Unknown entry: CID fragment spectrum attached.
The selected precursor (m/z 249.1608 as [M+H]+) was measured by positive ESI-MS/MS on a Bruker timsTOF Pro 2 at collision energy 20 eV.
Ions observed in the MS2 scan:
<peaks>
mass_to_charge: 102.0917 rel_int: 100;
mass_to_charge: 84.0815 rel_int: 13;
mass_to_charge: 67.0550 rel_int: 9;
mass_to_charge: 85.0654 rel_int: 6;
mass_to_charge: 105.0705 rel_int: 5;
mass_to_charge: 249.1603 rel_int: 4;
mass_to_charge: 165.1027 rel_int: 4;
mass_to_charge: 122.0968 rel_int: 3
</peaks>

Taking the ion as [M+H]+, the neutral mass is 249.1608 - 1.0073 = 248.1535 Da.
Accurate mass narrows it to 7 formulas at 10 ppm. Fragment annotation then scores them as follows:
C11H21FN2O3 -0.4 ppm, 76%
C12H25O3P -2.4 ppm, 4%
C14H20N2O2 +4.2 ppm, 84%
C11H24N2O2S -9.4 ppm, 76%
The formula C14H20N2O2 best accounts for the observed fragments, at +4.2 ppm and RDBE 6.
Fragment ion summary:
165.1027 C9H13N2O+, loss of C5H8O
105.0705 C8H9+, loss of C6H12N2O2
102.0917 C5H12NO+, loss of C9H9NO
85.0654 C5H9O+, loss of C9H12N2O
84.0815 C5H10N+, loss of C9H11NO2
67.0550 C5H7+, loss of C9H14N2O2
So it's O=C(NCCc1ccccc1)NC1(CO)CCC1, which fits C14H20N2O2.
